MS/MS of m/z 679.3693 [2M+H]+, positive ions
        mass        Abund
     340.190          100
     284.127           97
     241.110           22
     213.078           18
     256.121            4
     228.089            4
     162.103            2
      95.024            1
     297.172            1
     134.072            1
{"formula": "C17H21N7O", "fragments": "340.190 C17H22N7O+, 284.127 C13H14N7O+", "groups": "amide, benzene ring, pyrazole", "smiles": "CCn1nnnc1-c1cccc(NC(=O)c2cnn(C(C)(C)C)c2)c1", "instrument": "Bruker timsTOF Pro 2", "collision_energy": "stepped 20/40/60 eV", "ccs": "266.7"}
